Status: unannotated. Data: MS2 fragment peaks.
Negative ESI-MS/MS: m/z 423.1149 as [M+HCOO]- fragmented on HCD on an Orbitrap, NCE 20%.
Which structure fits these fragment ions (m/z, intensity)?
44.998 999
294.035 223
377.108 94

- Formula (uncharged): C17H16F6N2O
- Proposed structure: OC(c1cc(C(F)(F)F)nc2c(C(F)(F)F)cccc12)C1CCCCN1
- State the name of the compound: mefloquine
